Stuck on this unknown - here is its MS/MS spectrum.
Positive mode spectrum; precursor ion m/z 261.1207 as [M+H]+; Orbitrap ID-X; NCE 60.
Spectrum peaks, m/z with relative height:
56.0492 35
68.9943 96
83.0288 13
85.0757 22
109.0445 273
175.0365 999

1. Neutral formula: C12H15F3N2O
2. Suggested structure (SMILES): FC(F)(F)Oc1ccc(CN2CCNCC2)cc1
